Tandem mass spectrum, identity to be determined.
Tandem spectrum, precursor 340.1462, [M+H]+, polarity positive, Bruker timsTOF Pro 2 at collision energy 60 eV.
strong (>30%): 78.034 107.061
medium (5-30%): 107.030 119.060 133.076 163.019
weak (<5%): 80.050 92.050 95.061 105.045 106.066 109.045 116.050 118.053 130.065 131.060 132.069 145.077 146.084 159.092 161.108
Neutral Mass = 339.1383
Precursor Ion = C19H19FN3O2+
Fragments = 163.019 C9H4FO2+; 133.076 C8H9N2+; 132.069 C8H8N2+; 119.060 C7H7N2+; 107.061 C6H7N2+; 107.030 C7H4F+; 80.050 C5H6N+; 78.034 C5H4N+
Formula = C19H18FN3O2
Rdbe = 12
Groups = amide; aniline nitrogen; benzene ring; pyridine; piperidine; furan; aryl fluoride
Smiles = O=C(NC1CCN(c2ccccn2)CC1)c1cc2cc(F)ccc2o1
